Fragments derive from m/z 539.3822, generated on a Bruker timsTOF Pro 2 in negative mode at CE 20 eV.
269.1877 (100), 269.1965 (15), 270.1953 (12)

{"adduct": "[2M-H]-", "formula": "C14H26N2O3", "precursor_ion": "C28H51N4O6-"}
